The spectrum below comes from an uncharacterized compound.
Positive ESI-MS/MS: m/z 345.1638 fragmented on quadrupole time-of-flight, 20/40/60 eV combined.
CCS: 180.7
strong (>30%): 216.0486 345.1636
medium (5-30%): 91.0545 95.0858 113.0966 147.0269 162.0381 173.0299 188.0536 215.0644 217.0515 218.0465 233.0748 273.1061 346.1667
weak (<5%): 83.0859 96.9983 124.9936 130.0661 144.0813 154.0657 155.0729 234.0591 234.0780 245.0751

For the [M+H]+ case the neutral comes to 345.1638 - 1.0073 = 344.1565 Da.
How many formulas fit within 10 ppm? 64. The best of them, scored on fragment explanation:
C10H26FN6O2PS +1.6 ppm, 69%
C13H23F3N2O5 +1.8 ppm, 68%
C19H24N2O2S +2.0 ppm, 82%
C11H20N8O5 +2.5 ppm, 77%
C9H22F2N8O2S +3.1 ppm, 69%
Note: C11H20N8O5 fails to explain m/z 124.9936, but C19H24N2O2S accounts for it as C5H3NOS+.
Fragment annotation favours C19H24N2O2S, with a +2.0 ppm error and RDBE of 9.
Interpreting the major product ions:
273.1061 C15H17N2OS+, loss of C4H8O
233.0748 C12H13N2OS+, loss of C7H12O
216.0486 C12H10NOS+, loss of C7H15NO
215.0644 C12H11N2S+, loss of C7H14O2
188.0536 C11H10NS+, loss of C8H15NO2
113.0966 C7H13O+, loss of C12H12N2OS
91.0545 C7H7+, loss of C12H18N2O2S; benzyl/tropylium
It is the C19H24N2O2S compound drawn as CCC(NC(=O)c1csc(CCc2ccccc2)n1)C1CCOC1.
